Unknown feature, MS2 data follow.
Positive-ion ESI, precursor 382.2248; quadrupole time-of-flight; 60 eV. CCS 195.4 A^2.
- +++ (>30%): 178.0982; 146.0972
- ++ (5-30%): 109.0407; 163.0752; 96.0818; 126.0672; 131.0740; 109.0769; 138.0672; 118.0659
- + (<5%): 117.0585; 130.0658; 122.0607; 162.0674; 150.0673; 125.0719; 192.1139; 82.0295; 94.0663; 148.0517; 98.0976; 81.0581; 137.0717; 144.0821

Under [M+H]+, neutral M equals 382.2248 - 1.0073 = 381.2175 Da.
Mass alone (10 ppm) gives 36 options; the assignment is C21H27N5O2, error +2.8 ppm, RDBE 11.
Consistent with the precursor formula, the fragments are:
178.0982 C9H12N3O+, loss of C12H16N2O
146.0972 C10H12N+, loss of C11H16N4O2
138.0672 C6H8N3O+, loss of C15H20N2O
131.0740 C9H9N+, loss of C12H19N4O2
126.0672 C5H8N3O+, loss of C16H20N2O
118.0659 C8H8N+, loss of C13H20N4O2
109.0769 C6H9N2+, loss of C15H19N3O2
109.0407 C5H5N2O+, loss of C16H23N3O
96.0818 C6H10N+, loss of C15H18N4O2
Annotation: c1cccc2c1N(C(=O)CN1CCC(Nc3nccc(OC)n3)CC1)C(C)C2, C21H27N5O2
